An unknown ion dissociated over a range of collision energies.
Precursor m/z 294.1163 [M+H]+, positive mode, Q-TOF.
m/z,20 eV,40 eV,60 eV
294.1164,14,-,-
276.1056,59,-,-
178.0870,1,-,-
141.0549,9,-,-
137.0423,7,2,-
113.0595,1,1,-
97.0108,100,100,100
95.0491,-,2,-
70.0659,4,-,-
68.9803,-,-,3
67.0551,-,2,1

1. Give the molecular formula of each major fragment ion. 276.1056 C15H18NO2S+, 97.0108 C5H5S+
2. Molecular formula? C15H19NO3S
3. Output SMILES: C1C(C(=O)O)CCC1C(=O)N(CC=C)Cc1cccs1
4. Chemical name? rac-(1R,3S)-3-[(prop-2-en-1-yl)[(thiophen-2-yl)methyl]carbamoyl]cyclopentane-1-carboxylic acid
